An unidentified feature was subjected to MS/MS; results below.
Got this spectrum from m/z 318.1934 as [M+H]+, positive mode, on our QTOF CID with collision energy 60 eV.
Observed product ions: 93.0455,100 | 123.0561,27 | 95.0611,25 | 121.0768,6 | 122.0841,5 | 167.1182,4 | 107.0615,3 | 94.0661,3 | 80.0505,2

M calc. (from [M+H]+): 318.1934 - 1.0073 = 317.1861 Da
Candidates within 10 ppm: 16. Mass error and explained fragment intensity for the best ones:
C13H24FN5O3 -0.6 ppm, 100%
C14H28N3O3P -2.2 ppm, 100%
C16H23N5O2 +3.0 ppm, 100%
C11H24ClN9 +5.7 ppm, 100%
C11H21F2N9 -8.4 ppm, 100%
Fragment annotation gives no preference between C16H23N5O2 and C11H24ClN9; C16H23N5O2 is the formula (+3.0 ppm, RDBE 8).
Reading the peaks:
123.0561 C6H7N2O+, loss of C10H17N3O
122.0841 C7H10N2+, loss of C9H14N3O2
121.0768 C7H9N2+, loss of C9H15N3O2
95.0611 C5H7N2+, loss of C11H17N3O2
93.0455 C5H5N2+, loss of C11H19N3O2
Q: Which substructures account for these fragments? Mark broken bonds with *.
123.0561 *Cc1nccnc1OC
95.0611 *C(*)c1ccnn1C
Correct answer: COc1nccnc1CNCC1CCCOC1c1ccnn1C with formula C16H23N5O2
